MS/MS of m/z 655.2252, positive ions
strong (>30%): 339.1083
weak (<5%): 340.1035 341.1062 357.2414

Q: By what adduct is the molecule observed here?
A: [2M+Na]+
Q: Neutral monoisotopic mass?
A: 316.1172
Q: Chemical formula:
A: C15H16N4O4
Q: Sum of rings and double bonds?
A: 10
Q: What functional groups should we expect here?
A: carboxylic acid, amide, benzene ring, morpholine
Q: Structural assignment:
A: Cc1cccc(-n2cc(C(=O)N3CCOC(C(=O)O)C3)nn2)c1
Q: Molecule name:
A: 4-[1-(3-methylphenyl)-1H-1,2,3-triazole-4-carbonyl]morpholine-2-carboxylic acid
Q: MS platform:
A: Bruker timsTOF Pro 2
Q: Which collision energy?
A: 40 eV
Q: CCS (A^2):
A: 249.9
